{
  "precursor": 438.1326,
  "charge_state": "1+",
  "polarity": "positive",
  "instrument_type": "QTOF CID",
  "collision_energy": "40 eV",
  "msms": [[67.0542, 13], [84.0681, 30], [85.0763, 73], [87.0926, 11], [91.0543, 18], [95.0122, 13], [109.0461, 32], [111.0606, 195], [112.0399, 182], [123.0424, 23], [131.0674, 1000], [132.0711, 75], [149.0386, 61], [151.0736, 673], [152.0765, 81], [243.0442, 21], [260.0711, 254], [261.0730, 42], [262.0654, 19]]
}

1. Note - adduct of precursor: [M+H]+
2. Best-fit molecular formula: C17H22F3N3O5S
3. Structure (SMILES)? NC(=O)c1ccc(S(=O)(=O)N2CCN(C(=O)C3CCCC(C(F)(F)F)C3)CC2)o1
